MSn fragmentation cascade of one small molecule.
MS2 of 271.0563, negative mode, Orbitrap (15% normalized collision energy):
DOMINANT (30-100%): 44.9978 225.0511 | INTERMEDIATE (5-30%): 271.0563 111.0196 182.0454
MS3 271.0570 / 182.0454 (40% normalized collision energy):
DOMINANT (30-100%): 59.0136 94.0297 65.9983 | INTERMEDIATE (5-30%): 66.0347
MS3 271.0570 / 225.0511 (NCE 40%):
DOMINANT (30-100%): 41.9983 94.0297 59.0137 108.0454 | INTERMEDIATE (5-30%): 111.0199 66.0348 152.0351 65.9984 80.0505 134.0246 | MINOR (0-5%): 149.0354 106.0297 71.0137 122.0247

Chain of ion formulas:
C10H11N2O7-, minus C2H3NO3 gives C8H8NO4-
C10H11N2O7-, minus CH2O2 gives C9H9N2O5-
{"adduct": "[M+HCOO]-", "formula": "C9H10N2O5", "smiles": "O=c1ccn2c(n1)OC1C(O)C(CO)OC12"}
